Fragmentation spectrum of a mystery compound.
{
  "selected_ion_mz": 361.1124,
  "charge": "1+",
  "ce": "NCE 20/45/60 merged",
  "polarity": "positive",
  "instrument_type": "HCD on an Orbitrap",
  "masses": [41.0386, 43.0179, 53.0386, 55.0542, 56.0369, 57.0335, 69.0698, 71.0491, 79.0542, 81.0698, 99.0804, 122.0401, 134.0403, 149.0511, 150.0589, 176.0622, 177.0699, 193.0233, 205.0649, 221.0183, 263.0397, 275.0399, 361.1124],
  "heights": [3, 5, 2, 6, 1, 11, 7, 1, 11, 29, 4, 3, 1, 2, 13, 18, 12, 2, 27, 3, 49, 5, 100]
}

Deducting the [M+H]+ adduct from the precursor gives 361.1124 - 1.0073 = 360.1051 Da.
Formula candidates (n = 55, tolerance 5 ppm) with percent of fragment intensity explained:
C17H17FN4O2S -1.4 ppm, 100%
C20H22ClO2P +1.5 ppm, 96%
C18H21N2O2PS -2.8 ppm, 100%
C10H14F2N10OS +2.9 ppm, 100%
NOTE: C17H17FN4O2S and C18H21N2O2PS tie on coverage -> reporting C17H17FN4O2S (-1.4 ppm, RDBE 11)
Top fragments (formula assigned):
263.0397 C11H8FN4OS+, loss of C6H10O
81.0698 C6H9+, loss of C11H9FN4O2S
79.0542 C6H7+, loss of C11H11FN4O2S
69.0698 C5H9+, loss of C12H9FN4O2S
57.0335 C3H5O+, loss of C14H13FN4OS
55.0542 C4H7+, loss of C13H11FN4O2S
43.0179 C2H3O+, loss of C15H15FN4OS
Record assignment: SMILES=O=c1c2nnc(SCC3CCCOC3)n2ccn1-c1ccc(F)cc1; formula=C17H17FN4O2S
